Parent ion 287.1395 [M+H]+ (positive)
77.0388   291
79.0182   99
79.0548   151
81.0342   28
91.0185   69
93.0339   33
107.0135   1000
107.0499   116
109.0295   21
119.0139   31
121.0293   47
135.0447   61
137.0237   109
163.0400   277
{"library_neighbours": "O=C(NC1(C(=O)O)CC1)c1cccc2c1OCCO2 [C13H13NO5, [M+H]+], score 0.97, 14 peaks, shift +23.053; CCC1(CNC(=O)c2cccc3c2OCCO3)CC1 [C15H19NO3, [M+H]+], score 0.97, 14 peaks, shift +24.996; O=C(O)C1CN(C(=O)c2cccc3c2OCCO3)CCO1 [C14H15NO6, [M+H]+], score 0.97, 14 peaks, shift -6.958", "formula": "C16H18N2O3", "groups": "amide; nitrile; benzene ring", "smiles": "N#CCCN(CC1CC1)C(=O)c1cccc2c1OCCO2", "instrument": "Bruker timsTOF Pro 2", "collision_energy": "60 eV", "ccs": "164.2"}
